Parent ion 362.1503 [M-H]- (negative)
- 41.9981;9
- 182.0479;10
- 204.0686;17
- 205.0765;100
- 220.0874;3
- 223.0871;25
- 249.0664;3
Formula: C21H21N3O3
Unsaturation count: 13
Identified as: (S)-4-methyl-2-(2-(pyridin-2-yl)quinoline-4-carboxamido)pentanoic acid
SMILES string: CC(C)CC(NC(=O)c1cc(-c2ccccn2)nc2ccccc12)C(=O)O
MS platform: Orbitrap ID-X
Collision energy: 60% (normalized)
